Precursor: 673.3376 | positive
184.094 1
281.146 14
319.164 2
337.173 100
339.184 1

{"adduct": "[2M+H]+", "formula": "C18H22F2N2O2", "fragments": "337.173 C18H23F2N2O2+, 281.146 C15H19F2N2O+", "rdbe": "8", "name": "1-{3-[2-(3,4-difluorophenyl)pyrrolidine-1-carbonyl]pyrrolidin-1-yl}propan-1-one", "smiles": "CCC(=O)N1CCC(C(=O)N2CCCC2c2ccc(F)c(F)c2)C1", "instrument": "Bruker timsTOF Pro 2", "collision_energy": "40 eV", "ccs": "259.9"}
